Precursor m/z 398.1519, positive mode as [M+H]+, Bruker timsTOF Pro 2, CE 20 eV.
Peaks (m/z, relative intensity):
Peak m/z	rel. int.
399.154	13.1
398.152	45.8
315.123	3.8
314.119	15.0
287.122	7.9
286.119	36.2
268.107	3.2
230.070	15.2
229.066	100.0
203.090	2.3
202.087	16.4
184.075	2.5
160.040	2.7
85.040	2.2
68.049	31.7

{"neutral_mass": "397.1438", "precursor_ion": "C21H21FN3O4+", "fragments": "286.119 C15H16N3O3+; 229.066 C14H10FO2+; 68.049 C4H6N+", "formula": "C21H20FN3O4", "rdbe": "13", "groups": "amide; alcohol; benzene ring; pyrrolidine; aryl fluoride", "smiles": "Cc1nnc(C2CC(O)CN2C(=O)c2cccc(COc3cccc(F)c3)c2)o1"}
